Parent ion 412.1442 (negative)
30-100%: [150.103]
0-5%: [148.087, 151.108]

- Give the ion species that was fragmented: [M+HCOO]-
- Candidate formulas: C17H23FN3O3P (-0.3 ppm), C19H21N5OS (-1.9 ppm), C12H26N5O4PS (+4.6 ppm), C18H26ClN3OS (-6.8 ppm); 74 CHNOPSFCl formulas within 10 ppm
- Chemical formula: C19H21N5OS
- Give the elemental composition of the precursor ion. C20H22N5O3S-
- Putative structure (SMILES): O=C(NCc1csc(-c2ccccc2)n1)N1CCC(c2ccn[nH]2)CC1
- Which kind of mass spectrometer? Bruker timsTOF Pro 2
- Collision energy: 40 eV
- Collision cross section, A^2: 203.5
